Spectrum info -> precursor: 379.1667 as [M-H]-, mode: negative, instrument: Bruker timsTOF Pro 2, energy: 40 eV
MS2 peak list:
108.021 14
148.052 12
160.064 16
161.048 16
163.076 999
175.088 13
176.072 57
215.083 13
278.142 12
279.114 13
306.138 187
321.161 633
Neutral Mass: 380.1736
Precursor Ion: C22H23N2O4-
Formula: C22H24N2O4
Rdbe: 12
Smiles: c12cc(NC(=O)COc3cccc4c3OC(C)(C)C4)ccc1N(C)C(=O)CC2
